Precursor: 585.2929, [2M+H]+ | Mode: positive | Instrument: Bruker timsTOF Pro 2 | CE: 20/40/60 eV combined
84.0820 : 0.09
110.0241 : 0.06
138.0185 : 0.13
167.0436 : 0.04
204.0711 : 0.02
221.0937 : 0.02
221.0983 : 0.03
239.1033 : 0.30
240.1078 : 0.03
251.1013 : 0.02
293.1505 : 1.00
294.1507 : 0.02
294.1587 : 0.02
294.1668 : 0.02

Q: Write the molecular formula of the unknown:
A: C15H20N2O4
Q: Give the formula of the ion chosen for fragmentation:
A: C30H41N4O8+
Q: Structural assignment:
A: O=C(c1cc(O)cc(O)n1)N1CCCC(OCC2CC2)C1
Q: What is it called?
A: 6-[3-(cyclopropylmethoxy)piperidine-1-carbonyl]pyridine-2,4-diol
